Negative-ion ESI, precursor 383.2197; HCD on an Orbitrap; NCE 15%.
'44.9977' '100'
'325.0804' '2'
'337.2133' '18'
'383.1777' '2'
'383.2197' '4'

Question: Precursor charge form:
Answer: [M+HCOO]-
Question: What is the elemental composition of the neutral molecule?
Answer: C18H30N2O4
Question: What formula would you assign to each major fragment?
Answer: 337.2133 C18H29N2O4-
Question: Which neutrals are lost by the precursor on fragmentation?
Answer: CH2O2 (formic acid from the adduct) to 337.2133
Question: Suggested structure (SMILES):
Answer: CC1(CNC(=O)C2CCCOC2)CCN(C(=O)C2CCCOC2)C1
